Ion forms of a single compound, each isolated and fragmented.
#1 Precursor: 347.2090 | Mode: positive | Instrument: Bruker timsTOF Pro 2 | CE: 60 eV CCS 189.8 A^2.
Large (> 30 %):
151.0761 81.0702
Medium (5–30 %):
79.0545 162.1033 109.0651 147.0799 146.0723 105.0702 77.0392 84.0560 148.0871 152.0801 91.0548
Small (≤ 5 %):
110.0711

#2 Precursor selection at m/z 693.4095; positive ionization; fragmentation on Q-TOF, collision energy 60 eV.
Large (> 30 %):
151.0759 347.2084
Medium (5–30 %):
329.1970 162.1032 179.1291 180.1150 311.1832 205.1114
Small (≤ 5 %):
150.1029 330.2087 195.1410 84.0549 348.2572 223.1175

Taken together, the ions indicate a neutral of 346.2017 from 347.2090 as [M+H]+; 346.2011 from 693.4095 as [2M+H]+.
Which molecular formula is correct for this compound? C18H26N4O3
Fragment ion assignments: from the [M+H]+ precursor, 162.1033 C9H12N3+, 151.0761 C9H11O2+, 109.0651 C7H9O+, 81.0702 C6H9+, 79.0545 C6H7+
Inferred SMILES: Cc1oc(C(C)C)cc1C(=O)NCC1CC(c2nncn2C)CC1O
